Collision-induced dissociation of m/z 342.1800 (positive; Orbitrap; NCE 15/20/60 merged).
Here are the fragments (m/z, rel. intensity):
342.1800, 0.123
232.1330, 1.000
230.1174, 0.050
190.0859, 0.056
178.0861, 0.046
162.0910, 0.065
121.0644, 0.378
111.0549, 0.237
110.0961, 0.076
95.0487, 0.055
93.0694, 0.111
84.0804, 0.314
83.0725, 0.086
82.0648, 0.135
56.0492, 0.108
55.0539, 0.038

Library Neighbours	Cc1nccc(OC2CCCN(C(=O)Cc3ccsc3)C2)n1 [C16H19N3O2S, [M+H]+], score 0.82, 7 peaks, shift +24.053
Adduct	[M+H]+
Neutral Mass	341.1739
Candidate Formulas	C14H32ClN3S2 (+0.3 ppm), C15H27F3NO2P (-1.3 ppm), C19H23N3O3 (-3.6 ppm), C16H33Cl2NS (+4.8 ppm); 22 CHNOPSFCl formulas within 5 ppm
Formula	C19H23N3O3
Diagnostic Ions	84.0804 = tetrahydropyridinium (piperidine type)
Smiles	Cc1cnc(OC2CCN(C(=O)C(C)Oc3ccccc3)CC2)nc1
